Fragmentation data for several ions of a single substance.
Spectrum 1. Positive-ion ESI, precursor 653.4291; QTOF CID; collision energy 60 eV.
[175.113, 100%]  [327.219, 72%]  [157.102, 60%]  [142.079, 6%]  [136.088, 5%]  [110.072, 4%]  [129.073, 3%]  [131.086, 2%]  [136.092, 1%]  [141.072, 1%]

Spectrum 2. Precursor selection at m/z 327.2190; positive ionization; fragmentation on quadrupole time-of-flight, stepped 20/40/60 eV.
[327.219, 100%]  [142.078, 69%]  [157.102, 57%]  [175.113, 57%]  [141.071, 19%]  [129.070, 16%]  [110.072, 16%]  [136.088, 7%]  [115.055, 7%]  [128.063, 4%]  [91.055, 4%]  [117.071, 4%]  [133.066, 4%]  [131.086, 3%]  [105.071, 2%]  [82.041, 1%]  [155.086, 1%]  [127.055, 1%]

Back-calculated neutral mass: 326.2109 from 653.4291 as [2M+H]+, 326.2117 from 327.2190 as [M+H]+.
FORMULA	C19H26N4O
FRAGMENTS	from the [M+H]+ precursor, 175.113 C12H15O+, 157.102 C12H13+, 142.078 C11H10+, 141.071 C11H9+, 129.070 C10H9+
SMILES	C(=O)(NC(C)c1nnc2n1CCC2)c1ccccc1C(C)(C)CC
